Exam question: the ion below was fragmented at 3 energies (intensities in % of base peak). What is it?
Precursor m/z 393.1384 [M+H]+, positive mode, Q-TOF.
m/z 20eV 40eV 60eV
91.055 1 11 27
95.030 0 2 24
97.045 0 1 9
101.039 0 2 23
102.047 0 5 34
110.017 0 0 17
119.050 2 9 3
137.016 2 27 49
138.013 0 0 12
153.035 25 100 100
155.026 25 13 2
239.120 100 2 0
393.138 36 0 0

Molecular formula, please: C20H22ClFN2O3. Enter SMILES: COc1ccc(F)cc1C(=O)N1CCN(C(CO)c2ccc(Cl)cc2)CC1. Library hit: 2-(4-chlorophenyl)-2-[4-(5-fluoro-2-methoxybenzoyl)piperazin-1-yl]ethan-1-ol.
